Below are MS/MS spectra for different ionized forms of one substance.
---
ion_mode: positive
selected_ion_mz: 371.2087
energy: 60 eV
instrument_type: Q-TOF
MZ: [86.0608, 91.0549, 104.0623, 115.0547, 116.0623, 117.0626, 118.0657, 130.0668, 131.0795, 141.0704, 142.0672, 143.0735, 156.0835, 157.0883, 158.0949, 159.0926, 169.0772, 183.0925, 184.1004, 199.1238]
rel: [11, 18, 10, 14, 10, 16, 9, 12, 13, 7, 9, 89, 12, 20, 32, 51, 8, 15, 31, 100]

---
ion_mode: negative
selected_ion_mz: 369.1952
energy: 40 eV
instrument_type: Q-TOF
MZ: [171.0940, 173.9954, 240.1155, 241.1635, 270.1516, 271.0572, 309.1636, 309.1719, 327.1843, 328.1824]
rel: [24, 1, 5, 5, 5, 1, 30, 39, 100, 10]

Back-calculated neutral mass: 370.2014 from 371.2087 as [M+H]+; 370.2025 from 369.1952 as [M-H]-.
Q: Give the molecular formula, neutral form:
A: C20H26N4O3
Q: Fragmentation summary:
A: from the [M+H]+ precursor, 199.1238 C13H15N2+; 184.1004 C12H12N2+; 159.0926 C10H11N2+; 157.0883 C11H11N+; 143.0735 C10H9N+
Q: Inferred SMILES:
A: CC(=O)N1CC(O)CC1C(=O)NC(C)c1ccc(-n2nc(C)cc2C)cc1
